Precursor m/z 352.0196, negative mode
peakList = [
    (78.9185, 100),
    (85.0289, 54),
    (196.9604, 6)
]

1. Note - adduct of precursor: [M-H]-
2. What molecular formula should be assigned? C15H16BrNO4
3. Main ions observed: 196.9604 C8H6BrO-; 85.0289 C4H5O2-; 78.9185 Br-
4. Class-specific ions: 78.9185 = bromide
5. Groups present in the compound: carboxylic acid, amide, benzene ring, morpholine, aryl bromide
6. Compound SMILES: O=C(O)C1(C(=O)N2CCOC(c3ccc(Br)cc3)C2)CC1
7. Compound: 1-[2-(4-bromophenyl)morpholine-4-carbonyl]cyclopropane-1-carboxylic acid
8. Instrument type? Bruker timsTOF Pro 2
9. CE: 60 eV
10. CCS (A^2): 174.0
